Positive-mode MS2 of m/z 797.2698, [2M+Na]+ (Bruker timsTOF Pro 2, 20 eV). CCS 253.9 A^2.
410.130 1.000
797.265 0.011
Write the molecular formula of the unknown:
C20H19F2N3O3
